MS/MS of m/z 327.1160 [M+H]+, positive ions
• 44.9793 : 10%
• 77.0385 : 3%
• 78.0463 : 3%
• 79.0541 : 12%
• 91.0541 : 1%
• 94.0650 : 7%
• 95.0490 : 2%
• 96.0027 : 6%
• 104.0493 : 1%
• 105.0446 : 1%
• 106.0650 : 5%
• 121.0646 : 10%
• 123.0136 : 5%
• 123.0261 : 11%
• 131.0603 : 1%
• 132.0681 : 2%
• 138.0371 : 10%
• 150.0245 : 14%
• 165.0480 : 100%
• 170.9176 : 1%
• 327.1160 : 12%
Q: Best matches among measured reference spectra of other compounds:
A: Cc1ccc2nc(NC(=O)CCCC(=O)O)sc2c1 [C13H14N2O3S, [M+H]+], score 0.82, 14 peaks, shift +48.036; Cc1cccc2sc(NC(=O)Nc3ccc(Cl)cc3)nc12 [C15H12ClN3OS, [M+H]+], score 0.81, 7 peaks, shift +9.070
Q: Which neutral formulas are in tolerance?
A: C18H18N2O2S (-0.5 ppm), C16H20FO4P (+1.2 ppm), C13H21F3N2S2 (-3.4 ppm), C13H18F4N2OS (+3.5 ppm), C15H19FN2O3S (-4.0 ppm); 32 CHNOPSFCl formulas within 5 ppm
Q: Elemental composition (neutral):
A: C18H18N2O2S
Q: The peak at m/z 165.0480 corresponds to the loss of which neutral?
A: C10H10O2
Q: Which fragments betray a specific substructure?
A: 121.0646 = methoxybenzyl; 77.0385 = phenyl
Q: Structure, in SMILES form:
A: COc1ccc(CCC(=O)Nc2nc3ccc(C)cc3s2)cc1
Q: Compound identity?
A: 3-(4-methoxyphenyl)-N-(6-methyl-1,3-benzothiazol-2-yl)propanamide
Q: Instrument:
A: Orbitrap ID-X, MSn scans merged into one pseudo-MS2
Q: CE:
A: merged NCE 20/30/40/60
